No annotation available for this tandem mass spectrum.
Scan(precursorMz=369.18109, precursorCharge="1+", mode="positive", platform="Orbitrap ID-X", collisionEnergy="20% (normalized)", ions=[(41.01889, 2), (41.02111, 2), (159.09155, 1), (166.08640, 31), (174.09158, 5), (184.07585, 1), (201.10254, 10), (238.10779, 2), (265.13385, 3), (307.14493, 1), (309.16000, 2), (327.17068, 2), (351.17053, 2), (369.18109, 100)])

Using [M+H]+, the arithmetic 369.18109 - 1.0073 gives 368.1738 Da for M.
At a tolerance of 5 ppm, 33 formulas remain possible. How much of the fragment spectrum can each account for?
C21H24N2O4 +0.6 ppm, 94%
C16H25ClN6O2 +2.9 ppm, 89%
C15H25N6O3P +3.4 ppm, 91%
C14H21FN8O3 +4.7 ppm, 88%
Consensus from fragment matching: C21H24N2O4 (+0.6 ppm error, RDBE 11).
Working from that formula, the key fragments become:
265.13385 C17H17N2O+, loss of C4H8O3
201.10254 C12H13N2O+, loss of C9H12O3
174.09158 C11H12NO+, loss of C10H13NO3
166.08640 C9H12NO2+, loss of C12H13NO2
Structural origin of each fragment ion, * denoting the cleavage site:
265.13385 *C1CC2(O)c3[nH]c4ccccc4c3CC(*)N2CC1=CC
Conclusion: 19Z-16-epi-Voacarpine, C21H24N2O4, CC=C1CN2C3Cc4c([nH]c5ccccc45)C2(O)CC1C3(CO)C(=O)OC.
Predicted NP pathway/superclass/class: Alkaloids; Tryptophan alkaloids
